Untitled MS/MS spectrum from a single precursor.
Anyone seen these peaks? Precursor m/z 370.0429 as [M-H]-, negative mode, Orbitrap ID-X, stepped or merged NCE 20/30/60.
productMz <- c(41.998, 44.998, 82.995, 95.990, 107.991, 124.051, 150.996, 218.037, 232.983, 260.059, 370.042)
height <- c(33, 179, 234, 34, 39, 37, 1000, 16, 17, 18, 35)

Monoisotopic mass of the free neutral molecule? 371.0511. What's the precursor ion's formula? C16H12N5O2S2-. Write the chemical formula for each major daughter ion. 124.051 C5H6N3O-, 107.991 C5H2NS-, 82.995 C4H3S-, 41.998 CNO-. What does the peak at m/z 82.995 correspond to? C4H3S-. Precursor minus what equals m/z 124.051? C11H6N2OS2. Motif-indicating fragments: 41.998 = cyanate. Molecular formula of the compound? C16H13N5O2S2. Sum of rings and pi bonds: 13. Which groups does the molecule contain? amide; thiophene; pyrazole. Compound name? 1-METHYL-N-({5-[3-(THIOPHEN-2-YL)-1,2,4-OXADIAZOL-5-YL]THIOPHEN-2-YL}METHYL)-1H-PYRAZOLE-5-CARBOXAMIDE. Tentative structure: Cn1nccc1C(=O)NCc1ccc(-c2nc(-c3cccs3)no2)s1.
